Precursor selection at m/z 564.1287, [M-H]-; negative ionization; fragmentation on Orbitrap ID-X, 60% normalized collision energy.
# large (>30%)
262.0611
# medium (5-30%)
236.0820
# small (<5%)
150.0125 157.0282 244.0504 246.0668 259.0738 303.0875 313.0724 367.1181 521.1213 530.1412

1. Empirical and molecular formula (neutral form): C29H23N7O2S2
2. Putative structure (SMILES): O=C(c1ccccc1)c1ccc2nc(NC(=O)c3csc(C4CCN(c5ncnc6ccsc56)CC4)n3)[nH]c2c1
